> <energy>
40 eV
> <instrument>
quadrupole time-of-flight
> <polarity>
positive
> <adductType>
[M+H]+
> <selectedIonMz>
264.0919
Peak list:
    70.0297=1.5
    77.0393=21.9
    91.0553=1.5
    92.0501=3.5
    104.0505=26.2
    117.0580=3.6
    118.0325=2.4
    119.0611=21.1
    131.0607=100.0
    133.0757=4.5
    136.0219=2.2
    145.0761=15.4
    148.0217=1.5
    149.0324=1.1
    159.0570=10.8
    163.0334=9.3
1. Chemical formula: C11H13N5OS
2. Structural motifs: amide; thioether; benzene ring
3. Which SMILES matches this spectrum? CC(SCc1nnnn1-c1ccccc1)C(N)=O
4. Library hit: 2-{[(1-phenyl-1H-1,2,3,4-tetrazol-5-yl)methyl]sulfanyl}propanamide
